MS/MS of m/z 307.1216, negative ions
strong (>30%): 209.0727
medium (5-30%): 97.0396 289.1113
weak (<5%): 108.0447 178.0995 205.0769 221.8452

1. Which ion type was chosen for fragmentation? [M-H]-
2. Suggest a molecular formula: C14H17FN4O3
3. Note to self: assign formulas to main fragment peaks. 289.1113 C14H14FN4O2-; 209.0727 C10H10FN2O2-; 97.0396 C4H5N2O-
4. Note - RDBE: 8
5. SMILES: Cc1noc(CC2(O)CCCN(C(=O)c3cc(F)c[nH]3)C2)n1
6. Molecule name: 1-(4-fluoro-1H-pyrrole-2-carbonyl)-3-[(3-methyl-1,2,4-oxadiazol-5-yl)methyl]piperidin-3-ol
7. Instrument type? Bruker timsTOF Pro 2
8. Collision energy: 20 eV
9. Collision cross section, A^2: 188.8
